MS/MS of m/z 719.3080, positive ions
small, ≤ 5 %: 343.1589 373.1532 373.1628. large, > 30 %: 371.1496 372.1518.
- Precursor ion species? [2M+Na]+
- What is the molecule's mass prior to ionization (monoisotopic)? 348.1586
- So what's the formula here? C20H20N4O2
- Which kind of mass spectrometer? Bruker timsTOF Pro 2
- Energy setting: stepped 20/40/60 eV
- Collision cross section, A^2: 261.5
